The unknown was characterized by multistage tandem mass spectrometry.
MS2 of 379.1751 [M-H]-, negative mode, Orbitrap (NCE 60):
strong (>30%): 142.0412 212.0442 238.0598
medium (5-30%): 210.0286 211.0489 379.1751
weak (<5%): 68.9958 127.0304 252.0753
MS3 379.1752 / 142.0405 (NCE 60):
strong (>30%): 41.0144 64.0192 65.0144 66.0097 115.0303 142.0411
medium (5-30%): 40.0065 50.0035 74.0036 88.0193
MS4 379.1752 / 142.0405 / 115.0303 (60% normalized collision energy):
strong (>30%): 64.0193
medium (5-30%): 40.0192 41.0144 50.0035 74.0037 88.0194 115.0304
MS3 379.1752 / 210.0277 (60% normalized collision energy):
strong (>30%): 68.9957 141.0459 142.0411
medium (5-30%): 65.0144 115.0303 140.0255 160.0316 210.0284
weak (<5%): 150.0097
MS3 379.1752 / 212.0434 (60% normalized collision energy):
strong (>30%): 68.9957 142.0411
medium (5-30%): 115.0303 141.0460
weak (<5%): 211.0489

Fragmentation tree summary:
C19H22F3N4O-, minus C11H18F3NO gives C8H4N3-, minus CHN gives C7H3N2-
C19H22F3N4O-, minus C10H19NO gives C9H3F3N3-
C19H22F3N4O-, minus C10H17NO gives C9H5F3N3-
Candidate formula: C19H23F3N4O
SMILES: FC(F)(F)c1nc(NC2CCN(CC3CCCO3)CC2)c2ccccc2n1
